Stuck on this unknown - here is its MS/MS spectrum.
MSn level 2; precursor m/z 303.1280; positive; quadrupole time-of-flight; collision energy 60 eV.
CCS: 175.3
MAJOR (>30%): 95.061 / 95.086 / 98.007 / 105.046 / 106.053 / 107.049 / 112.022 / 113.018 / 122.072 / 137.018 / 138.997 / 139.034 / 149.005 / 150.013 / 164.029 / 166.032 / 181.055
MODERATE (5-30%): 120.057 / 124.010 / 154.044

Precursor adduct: [M+H]+
Ion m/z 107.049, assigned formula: C7H7O+
Molecular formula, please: C15H18N4OS
Propose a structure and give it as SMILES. Cn1cc(-c2csc(NC(=O)CC3=CCCCC3)n2)cn1
